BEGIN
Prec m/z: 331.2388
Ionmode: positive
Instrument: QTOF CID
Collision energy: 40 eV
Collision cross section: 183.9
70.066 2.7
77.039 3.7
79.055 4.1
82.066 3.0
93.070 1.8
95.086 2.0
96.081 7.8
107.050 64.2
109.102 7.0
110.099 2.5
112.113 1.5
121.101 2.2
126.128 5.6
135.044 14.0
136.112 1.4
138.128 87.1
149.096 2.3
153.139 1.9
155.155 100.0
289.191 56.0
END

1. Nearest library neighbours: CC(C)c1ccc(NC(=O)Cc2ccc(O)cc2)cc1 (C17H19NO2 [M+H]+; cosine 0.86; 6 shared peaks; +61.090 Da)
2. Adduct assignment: [M+H]+
3. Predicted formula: C20H30N2O2
4. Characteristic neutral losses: C3H6 (propene) to 289.191
5. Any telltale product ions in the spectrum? 77.039 = phenyl; 70.066 = pyrrolinium (proline/pyrrolidine immonium)
6. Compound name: 1-{3-methyl-2,8-diazaspiro[4.5]decan-2-yl}-2-[2-(propan-2-yloxy)phenyl]ethan-1-one
7. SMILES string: CC(C)Oc1ccccc1CC(=O)N1CC2(CCNCC2)CC1C
